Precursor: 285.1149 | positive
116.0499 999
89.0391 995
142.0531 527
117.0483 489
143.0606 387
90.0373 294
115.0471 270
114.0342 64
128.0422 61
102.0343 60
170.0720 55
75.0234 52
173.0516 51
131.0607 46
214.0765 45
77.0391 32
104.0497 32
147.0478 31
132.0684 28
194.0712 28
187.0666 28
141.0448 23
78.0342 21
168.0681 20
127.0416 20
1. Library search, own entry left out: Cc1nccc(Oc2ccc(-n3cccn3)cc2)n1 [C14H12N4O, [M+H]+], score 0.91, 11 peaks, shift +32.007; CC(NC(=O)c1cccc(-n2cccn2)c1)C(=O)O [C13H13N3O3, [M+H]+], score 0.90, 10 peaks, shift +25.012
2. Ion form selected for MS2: [M+H]+
3. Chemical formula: C15H13FN4O
4. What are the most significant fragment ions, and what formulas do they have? 173.0516 C10H6FN2+; 143.0606 C9H7N2+; 142.0531 C9H6N2+; 131.0607 C8H7N2+; 77.0391 C6H5+; 75.0234 C6H3+
5. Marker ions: 77.0391 = phenyl
6. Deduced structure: CCc1ncnc(Oc2ccc(-n3cccn3)cc2)c1F
7. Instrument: Bruker timsTOF Pro 2
8. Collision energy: 60 eV
9. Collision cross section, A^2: 171.7
